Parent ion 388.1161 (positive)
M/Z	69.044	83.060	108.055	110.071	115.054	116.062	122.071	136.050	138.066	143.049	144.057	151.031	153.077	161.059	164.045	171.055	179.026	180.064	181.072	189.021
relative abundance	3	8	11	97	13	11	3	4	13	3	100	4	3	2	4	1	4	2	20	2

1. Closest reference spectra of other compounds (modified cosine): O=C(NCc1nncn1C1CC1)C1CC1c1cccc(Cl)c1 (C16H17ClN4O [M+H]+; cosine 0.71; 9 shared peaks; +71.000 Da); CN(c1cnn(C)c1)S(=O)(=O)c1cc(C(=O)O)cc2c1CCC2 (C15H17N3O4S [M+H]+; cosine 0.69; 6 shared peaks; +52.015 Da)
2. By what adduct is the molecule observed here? [M+H]+
3. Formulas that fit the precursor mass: C18H17F4NO4 (-1.4 ppm), C17H18N5O4P (-2.1 ppm), C18H18ClN5O3 (-2.6 ppm), C24H15F2NO2 (+4.5 ppm), C10H19ClFN7O6 (+4.9 ppm); 70 CHNOPSFCl formulas within 5 ppm
4. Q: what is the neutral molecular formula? C18H18ClN5O3
5. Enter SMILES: Cn1ccnc1C1(CNC(=O)C2CC2c2ccc(Cl)cc2)NC(=O)NC1=O
6. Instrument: Orbitrap ID-X
7. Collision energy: NCE 60%
